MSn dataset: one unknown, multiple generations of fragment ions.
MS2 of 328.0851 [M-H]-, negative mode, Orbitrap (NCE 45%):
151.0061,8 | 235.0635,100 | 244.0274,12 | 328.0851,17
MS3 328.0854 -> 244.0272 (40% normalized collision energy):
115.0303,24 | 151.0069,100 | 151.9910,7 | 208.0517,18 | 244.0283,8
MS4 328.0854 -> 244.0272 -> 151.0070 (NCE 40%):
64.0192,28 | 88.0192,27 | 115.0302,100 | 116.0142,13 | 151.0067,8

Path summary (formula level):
C17H15ClN3O2- -(C5H8O)-> C12H7ClN3O-
Q: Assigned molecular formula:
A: C17H16ClN3O2
Q: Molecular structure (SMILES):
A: CCCCC(=O)Nc1ccc(-c2nc3ncccc3o2)c(Cl)c1
